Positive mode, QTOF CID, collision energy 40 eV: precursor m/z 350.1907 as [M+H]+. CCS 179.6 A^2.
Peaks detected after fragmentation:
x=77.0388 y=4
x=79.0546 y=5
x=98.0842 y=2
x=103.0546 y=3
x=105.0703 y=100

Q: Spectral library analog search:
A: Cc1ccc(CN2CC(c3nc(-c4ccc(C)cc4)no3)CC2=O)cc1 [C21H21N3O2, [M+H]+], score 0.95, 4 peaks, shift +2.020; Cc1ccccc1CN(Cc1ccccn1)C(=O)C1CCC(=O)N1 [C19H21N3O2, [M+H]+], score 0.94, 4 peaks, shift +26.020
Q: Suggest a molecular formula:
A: C18H27N3O2S
Q: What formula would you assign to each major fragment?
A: 105.0703 C8H9+; 79.0546 C6H7+; 77.0388 C6H5+
Q: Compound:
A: 5-({4-[(2-methylphenyl)methyl]-1,4-diazepan-1-yl}sulfonyl)pentanenitrile
Q: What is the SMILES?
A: Cc1ccccc1CN1CCCN(S(=O)(=O)CCCCC#N)CC1
